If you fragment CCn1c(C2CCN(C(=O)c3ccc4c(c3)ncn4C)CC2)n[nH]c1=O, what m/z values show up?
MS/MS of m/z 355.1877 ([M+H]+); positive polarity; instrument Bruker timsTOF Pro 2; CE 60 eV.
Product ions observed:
90.035 58 C6H4N+
104.050 87
116.038 124 C7H4N2+
131.061 999 C8H7N2+
149.071 29 C8H9N2O+
Collision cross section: 180.3
